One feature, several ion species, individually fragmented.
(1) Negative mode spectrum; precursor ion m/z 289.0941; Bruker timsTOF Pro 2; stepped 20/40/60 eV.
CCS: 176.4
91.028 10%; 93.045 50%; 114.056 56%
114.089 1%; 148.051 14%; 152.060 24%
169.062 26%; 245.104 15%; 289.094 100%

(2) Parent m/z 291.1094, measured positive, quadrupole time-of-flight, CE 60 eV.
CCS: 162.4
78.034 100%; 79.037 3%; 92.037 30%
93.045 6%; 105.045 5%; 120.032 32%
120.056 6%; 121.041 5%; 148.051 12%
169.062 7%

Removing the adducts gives 290.1014 from 289.0941 as [M-H]-; 290.1021 from 291.1094 as [M+H]+.
Formula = C13H14N4O4
Fragments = from the [M-H]- precursor, 245.104 C12H13N4O2-; 148.051 C7H6N3O-; 114.056 C5H8NO2-
Smiles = O=C(O)C1CCN(C(=O)Cn2nc3ccccn3c2=O)C1
Name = 1-(2-{3-oxo-2H,3H-[1,2,4]triazolo[4,3-a]pyridin-2-yl}acetyl)pyrrolidine-3-carboxylic acid
